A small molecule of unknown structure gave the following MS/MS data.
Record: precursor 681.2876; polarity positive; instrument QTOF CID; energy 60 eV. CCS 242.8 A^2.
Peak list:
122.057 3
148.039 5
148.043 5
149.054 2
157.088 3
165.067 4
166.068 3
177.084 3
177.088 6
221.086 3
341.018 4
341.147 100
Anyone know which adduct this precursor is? [2M+H]+. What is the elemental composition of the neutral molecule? C17H19F3N2O2. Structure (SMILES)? C1CC2CC(CC(F)(F)F)CC1N2C(=O)c1cccc(C(N)=O)c1.
